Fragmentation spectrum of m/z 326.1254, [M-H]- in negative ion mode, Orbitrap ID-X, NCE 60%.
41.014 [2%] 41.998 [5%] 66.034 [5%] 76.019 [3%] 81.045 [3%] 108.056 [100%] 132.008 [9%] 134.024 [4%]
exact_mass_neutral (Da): 327.1331. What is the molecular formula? C16H17N5O3. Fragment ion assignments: 81.045 C4H5N2-; 66.034 C4H4N-; 41.998 CNO-. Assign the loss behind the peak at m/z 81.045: C12H11N3O3. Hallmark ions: 41.998 = cyanate. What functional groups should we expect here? urea; benzene ring. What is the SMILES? O=C(Nc1ccc2c(c1)OCO2)N1CC(n2cc(C3CC3)nn2)C1.
